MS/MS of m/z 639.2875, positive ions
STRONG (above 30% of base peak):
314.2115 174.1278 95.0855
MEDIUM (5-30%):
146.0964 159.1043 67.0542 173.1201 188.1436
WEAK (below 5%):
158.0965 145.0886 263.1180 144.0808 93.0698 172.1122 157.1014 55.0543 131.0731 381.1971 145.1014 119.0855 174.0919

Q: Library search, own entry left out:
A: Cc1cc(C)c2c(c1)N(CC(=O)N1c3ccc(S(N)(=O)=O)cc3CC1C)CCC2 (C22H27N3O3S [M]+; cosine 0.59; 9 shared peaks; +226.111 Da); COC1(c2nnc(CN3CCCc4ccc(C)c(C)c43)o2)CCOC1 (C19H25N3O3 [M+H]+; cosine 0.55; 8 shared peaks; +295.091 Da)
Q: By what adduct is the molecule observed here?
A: [M+H]+
Q: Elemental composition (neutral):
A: C31H36F6N6O2
Q: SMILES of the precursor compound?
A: Cc1cc(C)c2c(c1)C(N(Cc1cc(C(F)(F)F)cc(C(F)(F)F)c1)c1nnn(C)n1)CCCN2CC1CCC(C(=O)O)CC1
Q: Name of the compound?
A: Evacetrapib
Q: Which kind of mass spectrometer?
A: Orbitrap ID-X
Q: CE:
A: stepped or merged NCE 15/20/60
